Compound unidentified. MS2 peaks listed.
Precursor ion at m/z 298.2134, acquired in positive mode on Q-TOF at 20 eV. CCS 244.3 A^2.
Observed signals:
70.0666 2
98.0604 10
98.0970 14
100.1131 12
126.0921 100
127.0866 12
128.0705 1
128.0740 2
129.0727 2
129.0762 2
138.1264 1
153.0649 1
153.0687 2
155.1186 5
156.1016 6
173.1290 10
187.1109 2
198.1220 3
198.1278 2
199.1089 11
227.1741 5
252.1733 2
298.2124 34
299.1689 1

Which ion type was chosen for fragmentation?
[M+H]+
So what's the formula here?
C15H27N3O3
Annotated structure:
CCOC(=O)N1CCC(NC(=O)N(CC)CC2CC2)CC1
What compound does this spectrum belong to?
ethyl 4-{[(cyclopropylmethyl)(ethyl)carbamoyl]amino}piperidine-1-carboxylate
